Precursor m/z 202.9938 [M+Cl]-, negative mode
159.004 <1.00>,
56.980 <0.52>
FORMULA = C8H8O2S
INSTRUMENT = Orbitrap ID-X
COLLISION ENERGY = stepped or merged NCE 15/20/60
